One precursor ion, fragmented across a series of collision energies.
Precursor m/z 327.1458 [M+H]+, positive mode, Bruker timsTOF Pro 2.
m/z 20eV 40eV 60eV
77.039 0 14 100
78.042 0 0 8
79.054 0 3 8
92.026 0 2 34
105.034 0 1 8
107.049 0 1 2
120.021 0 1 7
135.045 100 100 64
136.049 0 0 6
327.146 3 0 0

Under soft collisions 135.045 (C8H7O2+) leads; under hard collisions 77.039 (C6H5+) leads.
- Identify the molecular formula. C17H18N4O3
- Output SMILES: COc1ccccc1C(=O)N1CCN(C(=O)c2cnccn2)CC1
